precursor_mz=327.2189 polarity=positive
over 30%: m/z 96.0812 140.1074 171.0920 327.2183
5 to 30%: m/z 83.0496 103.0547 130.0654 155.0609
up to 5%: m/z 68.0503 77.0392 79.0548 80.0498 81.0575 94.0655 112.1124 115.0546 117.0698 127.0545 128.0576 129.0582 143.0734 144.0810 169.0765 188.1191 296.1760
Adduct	[M+H]+
Formula	C19H26N4O
Fragments	171.0920 C11H11N2+; 140.1074 C8H14NO+; 96.0812 C6H10N+
Name	N-{[3-(1-methyl-1H-pyrazol-4-yl)phenyl]methyl}-2-(1-methylpiperidin-4-yl)acetamide
Smiles	CN1CCC(CC(=O)NCc2cccc(-c3cnn(C)c3)c2)CC1
Instrument	Bruker timsTOF Pro 2
Collision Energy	stepped 20/40/60 eV
